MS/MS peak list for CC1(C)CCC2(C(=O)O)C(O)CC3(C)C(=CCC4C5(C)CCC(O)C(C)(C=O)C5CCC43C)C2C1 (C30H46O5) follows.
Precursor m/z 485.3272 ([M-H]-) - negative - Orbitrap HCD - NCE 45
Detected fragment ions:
TALL, 30-100%: 405.3149 [C29H41O-], 485.3260 [C30H45O5-], 393.3153 [C28H41O-]
MEDIUM, 5-30%: 439.3210 [C29H43O3-], 389.2849 [C28H37O-]
